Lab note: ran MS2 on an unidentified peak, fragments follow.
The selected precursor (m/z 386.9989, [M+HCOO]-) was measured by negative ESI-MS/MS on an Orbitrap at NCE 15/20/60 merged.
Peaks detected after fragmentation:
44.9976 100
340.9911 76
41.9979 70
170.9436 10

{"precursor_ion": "C17H12BrN2O4-", "diagnostic_ions": "41.9979 = cyanate", "formula": "C16H11BrN2O2", "smiles": "NC(=O)c1cc(Oc2ccc(Br)cc2)nc2ccccc12"}
